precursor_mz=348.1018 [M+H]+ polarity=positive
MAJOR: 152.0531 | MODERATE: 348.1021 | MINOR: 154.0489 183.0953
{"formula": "C16H17N3O4S", "fragments": "183.0953 C9H15N2S+, 152.0531 C8H10NS+", "rdbe": "10", "smiles": "CN(Cc1nc2c(s1)CCCC2)C(=O)c1cccc([N+](=O)[O-])c1O", "instrument": "Bruker timsTOF Pro 2", "collision_energy": "20 eV", "ccs": "179.8"}
